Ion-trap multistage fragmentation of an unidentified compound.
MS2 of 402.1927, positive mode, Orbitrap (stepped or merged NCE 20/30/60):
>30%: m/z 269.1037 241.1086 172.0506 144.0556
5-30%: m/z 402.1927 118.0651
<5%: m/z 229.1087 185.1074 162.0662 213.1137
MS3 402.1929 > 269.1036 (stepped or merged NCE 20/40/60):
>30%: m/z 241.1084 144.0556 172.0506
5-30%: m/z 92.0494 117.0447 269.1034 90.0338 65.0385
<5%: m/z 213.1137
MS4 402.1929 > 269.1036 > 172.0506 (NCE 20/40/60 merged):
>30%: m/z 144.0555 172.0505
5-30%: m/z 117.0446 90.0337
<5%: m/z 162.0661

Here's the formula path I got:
C23H24N5O2+ -(C9H11N)-> C14H13N4O2+
1. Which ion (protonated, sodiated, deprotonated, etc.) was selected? [M+H]+
2. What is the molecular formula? C23H23N5O2
3. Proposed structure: CCCc1nnc2c(=O)n(CC(=O)N3CCCc4ccccc43)c3ccccc3n12
